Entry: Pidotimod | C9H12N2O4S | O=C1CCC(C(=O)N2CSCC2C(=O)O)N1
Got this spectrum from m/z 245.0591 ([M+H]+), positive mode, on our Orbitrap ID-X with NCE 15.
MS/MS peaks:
m/z = 134.0271, rel = 100, label = C4H8NO2S+
m/z = 84.0444, rel = 42, label = C4H6NO+
m/z = 245.0593, rel = 27, label = C9H13N2O4S+
m/z = 227.0489, rel = 23, label = C9H11N2O3S+
m/z = 188.0379, rel = 6, label = C7H10NO3S+
m/z = 88.0216, rel = 6, label = C3H6NS+
m/z = 199.0538, rel = 6, label = C8H11N2O2S+
